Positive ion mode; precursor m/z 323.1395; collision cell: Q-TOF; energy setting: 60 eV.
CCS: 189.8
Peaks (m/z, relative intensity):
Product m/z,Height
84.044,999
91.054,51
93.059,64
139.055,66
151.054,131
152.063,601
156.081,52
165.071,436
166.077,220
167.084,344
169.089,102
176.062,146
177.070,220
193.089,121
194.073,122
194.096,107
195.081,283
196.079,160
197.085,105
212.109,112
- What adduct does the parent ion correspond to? [M+H]+
- Which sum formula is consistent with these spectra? C19H18N2O3
- MS2 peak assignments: 195.081 C14H11O+, 177.070 C14H9+, 176.062 C14H8+, 167.084 C13H11+, 166.077 C13H10+, 165.071 C13H9+, 152.063 C12H8+, 84.044 C4H6NO+
- To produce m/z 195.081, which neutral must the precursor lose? C5H8N2O2
- SMILES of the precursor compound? O=C1CCC(C(=O)Nc2cccc(-c3ccc4c(c3)CCO4)c2)N1
